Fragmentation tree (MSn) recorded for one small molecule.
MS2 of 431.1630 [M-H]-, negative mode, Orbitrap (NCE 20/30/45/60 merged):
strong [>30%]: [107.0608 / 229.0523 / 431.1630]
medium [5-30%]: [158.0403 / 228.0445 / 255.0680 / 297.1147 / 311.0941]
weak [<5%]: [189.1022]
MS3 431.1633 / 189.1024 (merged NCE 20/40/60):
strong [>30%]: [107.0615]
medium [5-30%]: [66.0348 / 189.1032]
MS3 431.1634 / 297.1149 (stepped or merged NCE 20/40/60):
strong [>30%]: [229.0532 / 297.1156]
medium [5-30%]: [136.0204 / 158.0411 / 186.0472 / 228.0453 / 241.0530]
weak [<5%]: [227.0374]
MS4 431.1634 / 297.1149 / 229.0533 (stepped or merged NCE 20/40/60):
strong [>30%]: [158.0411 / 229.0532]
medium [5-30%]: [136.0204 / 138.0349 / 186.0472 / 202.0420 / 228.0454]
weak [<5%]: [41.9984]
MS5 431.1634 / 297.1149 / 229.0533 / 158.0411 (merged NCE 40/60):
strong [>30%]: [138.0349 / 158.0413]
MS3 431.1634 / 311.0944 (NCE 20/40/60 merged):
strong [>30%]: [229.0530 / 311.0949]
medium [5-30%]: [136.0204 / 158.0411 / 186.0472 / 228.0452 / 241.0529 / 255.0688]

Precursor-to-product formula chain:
C23H20FN6O2-, minus C12H7FN4O gives C11H13N2O-
Question: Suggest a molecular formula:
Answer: C23H21FN6O2
Question: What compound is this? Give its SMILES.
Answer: Cc1cccc(NC(=O)C2CCCN(c3ncnc4onc(-c5ccc(F)cc5)c34)C2)n1
